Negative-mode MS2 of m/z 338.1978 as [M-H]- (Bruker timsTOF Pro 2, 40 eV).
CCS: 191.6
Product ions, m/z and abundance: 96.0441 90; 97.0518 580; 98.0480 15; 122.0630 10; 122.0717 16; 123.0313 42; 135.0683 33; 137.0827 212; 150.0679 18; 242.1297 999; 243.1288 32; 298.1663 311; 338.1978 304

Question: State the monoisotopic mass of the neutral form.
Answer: 339.2059
Question: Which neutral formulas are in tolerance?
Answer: C16H31F2NO2S (+2.1 ppm), C19H25N5O (-2.5 ppm), C14H25N7O3 (+9.4 ppm); 21 CHNOPSFCl formulas within 10 ppm
Question: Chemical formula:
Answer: C19H25N5O
Question: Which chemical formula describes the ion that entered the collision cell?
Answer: C19H24N5O-
Question: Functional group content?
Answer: amide, tertiary amine, benzene ring, piperidine
Question: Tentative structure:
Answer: C1(n2c(C)nnc2NC(=O)C2CCCN(Cc3ccccc3)C2)CC1
